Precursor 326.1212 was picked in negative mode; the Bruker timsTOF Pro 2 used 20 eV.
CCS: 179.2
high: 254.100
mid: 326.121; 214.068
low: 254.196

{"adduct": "[M-H]-", "candidate_formulas": "C16H19F2NO4 (+0.8 ppm), C9H19F2N7O2S (-1.3 ppm), C12H24ClFN3O2P (+1.9 ppm), C11H22FN3O5S (+6.3 ppm), C9H22FN7OS2 (-8.1 ppm); 44 CHNOPSFCl formulas within 10 ppm", "formula": "C16H19F2NO4", "fragments": "254.100 C13H14F2NO2-; 214.068 C10H10F2NO2-", "smiles": "O=C(O)CCN(Cc1ccc(F)c(F)c1)C(=O)C1CCCOC1"}
